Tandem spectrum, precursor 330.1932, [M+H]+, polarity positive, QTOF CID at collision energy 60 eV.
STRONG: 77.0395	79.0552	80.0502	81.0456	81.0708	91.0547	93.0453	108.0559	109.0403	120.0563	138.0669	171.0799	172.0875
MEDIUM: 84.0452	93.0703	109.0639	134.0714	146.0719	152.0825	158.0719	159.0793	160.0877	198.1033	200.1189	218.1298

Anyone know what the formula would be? C17H23N5O2. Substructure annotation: alcohol, aniline nitrogen, pyrrolidine, pyrimidine. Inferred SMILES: C1CCC2CN(c3nccc(CO)n3)CC12c1nc(C(C)C)no1.
